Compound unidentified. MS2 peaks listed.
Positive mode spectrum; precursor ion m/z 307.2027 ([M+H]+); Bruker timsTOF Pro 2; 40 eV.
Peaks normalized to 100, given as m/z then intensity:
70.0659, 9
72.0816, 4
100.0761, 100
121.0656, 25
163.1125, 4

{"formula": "C17H26N2O3", "smiles": "COc1ccc(CC(C)CNC(=O)C2CN(C)CCO2)cc1", "name": "N-{2-[(4-methoxyphenyl)methyl]propyl}-4-methylmorpholine-2-carboxamide"}
